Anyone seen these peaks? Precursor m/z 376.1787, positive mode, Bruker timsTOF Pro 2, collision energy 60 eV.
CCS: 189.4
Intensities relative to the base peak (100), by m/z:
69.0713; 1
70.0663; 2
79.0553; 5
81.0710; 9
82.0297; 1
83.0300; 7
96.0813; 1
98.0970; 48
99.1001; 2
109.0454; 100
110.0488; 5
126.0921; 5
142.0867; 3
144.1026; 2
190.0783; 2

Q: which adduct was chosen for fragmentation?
[M+H]+
From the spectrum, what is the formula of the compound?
C18H22FN5O3
Substance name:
1-[({1-[(3-fluorophenyl)methyl]-1H-1,2,4-triazol-3-yl}methyl)carbamoyl]-5-methylpiperidine-3-carboxylic acid
What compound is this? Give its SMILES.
c1(Cn2cnc(CNC(=O)N3CC(C)CC(C(=O)O)C3)n2)cccc(F)c1
